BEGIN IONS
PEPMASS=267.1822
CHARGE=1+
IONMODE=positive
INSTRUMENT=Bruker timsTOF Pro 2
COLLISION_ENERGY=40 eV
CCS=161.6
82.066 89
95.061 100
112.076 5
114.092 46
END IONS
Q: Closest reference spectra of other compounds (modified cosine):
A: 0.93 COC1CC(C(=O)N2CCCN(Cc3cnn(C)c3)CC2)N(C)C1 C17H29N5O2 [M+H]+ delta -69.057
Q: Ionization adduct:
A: [M+H]+
Q: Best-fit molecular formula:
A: C13H22N4O2
Q: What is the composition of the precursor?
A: C13H23N4O2+
Q: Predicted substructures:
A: amide, methoxy, tertiary amine, pyrrolidine, pyrazole
Q: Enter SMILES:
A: COC1CC(C(=O)N(C)Cc2cnn(C)c2)N(C)C1
